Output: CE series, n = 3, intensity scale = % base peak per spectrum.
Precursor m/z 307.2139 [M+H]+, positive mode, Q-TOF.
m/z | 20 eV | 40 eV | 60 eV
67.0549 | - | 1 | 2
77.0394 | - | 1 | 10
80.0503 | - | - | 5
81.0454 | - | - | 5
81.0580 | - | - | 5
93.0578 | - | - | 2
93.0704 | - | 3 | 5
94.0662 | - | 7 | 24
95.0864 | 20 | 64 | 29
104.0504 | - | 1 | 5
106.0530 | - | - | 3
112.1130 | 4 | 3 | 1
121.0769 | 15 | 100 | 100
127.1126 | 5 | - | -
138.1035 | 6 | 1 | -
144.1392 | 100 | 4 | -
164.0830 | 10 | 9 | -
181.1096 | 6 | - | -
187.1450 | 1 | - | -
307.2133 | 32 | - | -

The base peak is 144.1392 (C8H18NO+) when the collision energy is low and 121.0769 (C7H9N2+) when it is high.
Major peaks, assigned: 144.1392 C8H18NO+, 121.0769 C7H9N2+, 95.0864 C7H11+, 94.0662 C6H8N+, 77.0394 C6H5+
Formula: C16H26N4O2
2D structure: COCC1CCC(NC(=O)NC2CCc3cn[nH]c3C2)CC1
What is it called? 1-[4-(methoxymethyl)cyclohexyl]-3-(4,5,6,7-tetrahydro-1H-indazol-6-yl)urea
